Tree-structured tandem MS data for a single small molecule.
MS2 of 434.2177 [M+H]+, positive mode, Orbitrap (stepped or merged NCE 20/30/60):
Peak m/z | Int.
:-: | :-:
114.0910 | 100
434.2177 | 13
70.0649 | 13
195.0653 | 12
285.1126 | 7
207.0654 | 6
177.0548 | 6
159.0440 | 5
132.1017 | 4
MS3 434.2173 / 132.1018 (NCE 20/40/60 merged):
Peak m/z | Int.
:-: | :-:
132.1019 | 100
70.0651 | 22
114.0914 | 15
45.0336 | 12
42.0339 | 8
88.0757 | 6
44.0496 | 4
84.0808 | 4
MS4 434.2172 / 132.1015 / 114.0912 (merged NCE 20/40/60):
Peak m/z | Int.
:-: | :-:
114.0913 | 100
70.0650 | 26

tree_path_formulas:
C23H32NO7+, minus C17H18O5 gives C6H14NO2+, minus H2O gives C6H12NO+
1. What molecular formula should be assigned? C23H31NO7
2. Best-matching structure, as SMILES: COc1c(C)c2c(c(O)c1CC=C(C)CCC(=O)OCCN1CCOCC1)C(=O)OC2
3. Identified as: mycophenolate mofetil
